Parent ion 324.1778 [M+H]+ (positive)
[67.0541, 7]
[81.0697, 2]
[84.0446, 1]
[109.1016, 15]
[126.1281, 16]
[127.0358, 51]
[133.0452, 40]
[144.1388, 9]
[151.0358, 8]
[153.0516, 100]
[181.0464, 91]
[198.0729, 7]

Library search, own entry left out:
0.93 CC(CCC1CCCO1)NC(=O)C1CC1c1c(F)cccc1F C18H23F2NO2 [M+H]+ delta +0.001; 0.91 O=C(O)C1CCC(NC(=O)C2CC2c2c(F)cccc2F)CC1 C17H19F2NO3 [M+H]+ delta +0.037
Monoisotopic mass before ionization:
323.1697
Anyone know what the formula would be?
C18H23F2NO2
Note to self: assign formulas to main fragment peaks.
181.0464 C10H7F2O+, 153.0516 C9H7F2+, 151.0358 C9H5F2+, 144.1388 C8H18NO+, 133.0452 C9H6F+, 127.0358 C7H5F2+, 126.1281 C8H16N+, 109.1016 C8H13+
Translate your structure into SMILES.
O=C(NCC1(CO)CCCCC1)C1CC1c1c(F)cccc1F
Identify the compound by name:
2-(2,6-difluorophenyl)-N-{[1-(hydroxymethyl)cyclohexyl]methyl}cyclopropane-1-carboxamide
Which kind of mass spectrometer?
Bruker timsTOF Pro 2
Which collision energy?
40 eV
CCS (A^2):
177.4
